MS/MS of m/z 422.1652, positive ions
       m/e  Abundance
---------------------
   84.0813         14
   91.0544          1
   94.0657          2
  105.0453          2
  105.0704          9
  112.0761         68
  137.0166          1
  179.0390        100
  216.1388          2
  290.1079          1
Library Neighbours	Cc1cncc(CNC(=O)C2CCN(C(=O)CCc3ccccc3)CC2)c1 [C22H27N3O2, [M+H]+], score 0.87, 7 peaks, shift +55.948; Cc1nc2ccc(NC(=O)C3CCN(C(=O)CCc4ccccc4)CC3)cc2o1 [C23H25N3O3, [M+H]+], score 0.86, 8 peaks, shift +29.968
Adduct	[M+H]+
Neutral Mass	421.1572
Candidate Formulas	C14H25ClFN9OS (+0.9 ppm), C22H23N5O2S (+1.6 ppm), C18H28FNO7S (+2.1 ppm), C19H19N9O3 (-7.5 ppm), C12H24F4N7O3P (-8.3 ppm); 159 CHNOPSFCl formulas within 10 ppm
Formula	C22H23N5O2S
Smiles	O=C(Nc1nnc(-c2ccccn2)s1)C1CCN(C(=O)CCc2ccccc2)CC1
Name	1-(3-phenylpropanoyl)-N-[5-(pyridin-2-yl)-1,3,4-thiadiazol-2-yl]piperidine-4-carboxamide
Instrument	Bruker timsTOF Pro 2
Collision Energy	40 eV
Ccs	191.7
